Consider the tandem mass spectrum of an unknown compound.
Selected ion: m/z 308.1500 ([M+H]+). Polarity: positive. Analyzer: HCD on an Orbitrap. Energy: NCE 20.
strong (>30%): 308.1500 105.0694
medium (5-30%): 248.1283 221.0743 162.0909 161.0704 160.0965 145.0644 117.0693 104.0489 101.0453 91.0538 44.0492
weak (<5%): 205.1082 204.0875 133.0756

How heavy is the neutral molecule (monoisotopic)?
307.1433
Precursor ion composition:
C17H18N5O+
What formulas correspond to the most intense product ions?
162.0909 C10H12NO+; 105.0694 C8H9+; 91.0538 C7H7+
m/z 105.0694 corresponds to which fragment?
C8H9+
If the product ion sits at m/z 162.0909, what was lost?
C7H6N4
Can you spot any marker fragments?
91.0538 = benzyl/tropylium
What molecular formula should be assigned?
C17H17N5O
Number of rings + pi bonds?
12
Detected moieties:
amide, benzene ring
SMILES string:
CC(NC(=O)Cn1nnc(-c2ccccc2)n1)c1ccccc1
